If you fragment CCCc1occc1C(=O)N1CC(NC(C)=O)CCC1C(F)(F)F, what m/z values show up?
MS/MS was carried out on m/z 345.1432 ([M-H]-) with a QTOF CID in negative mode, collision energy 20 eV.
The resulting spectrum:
214.089   0.02
216.103   0.04 = C13H14NO2-
226.087   0.03
243.114   0.20 = C14H15N2O2-
263.120   0.12 = C14H16FN2O2-
283.127   0.07 = C14H17F2N2O2-
285.124   0.13 = C16H17N2O3-
296.099   0.06 = C14H14F2N2O3-
305.130   0.22 = C16H18FN2O3-
325.137   0.99 = C16H19F2N2O3-
345.143   1.00 = C16H20F3N2O3-
